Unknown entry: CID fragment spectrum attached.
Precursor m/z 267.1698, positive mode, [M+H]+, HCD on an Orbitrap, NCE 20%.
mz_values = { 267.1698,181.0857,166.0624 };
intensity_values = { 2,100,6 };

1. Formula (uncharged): C14H22N2O3
2. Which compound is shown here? Trimetazidine
3. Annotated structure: COc1ccc(CN2CCNCC2)c(OC)c1OC
